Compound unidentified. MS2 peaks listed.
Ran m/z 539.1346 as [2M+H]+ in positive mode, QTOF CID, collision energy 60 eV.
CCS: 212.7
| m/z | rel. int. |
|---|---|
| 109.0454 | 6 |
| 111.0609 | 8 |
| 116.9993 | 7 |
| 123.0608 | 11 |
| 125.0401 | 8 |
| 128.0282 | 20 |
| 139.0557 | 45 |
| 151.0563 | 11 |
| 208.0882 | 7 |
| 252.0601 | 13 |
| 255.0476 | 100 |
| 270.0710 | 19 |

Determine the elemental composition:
C11H12FN3O2S
Please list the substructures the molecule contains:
benzene ring; aryl fluoride
Write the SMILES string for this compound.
CS(=O)c1nncn1CCOc1cccc(F)c1
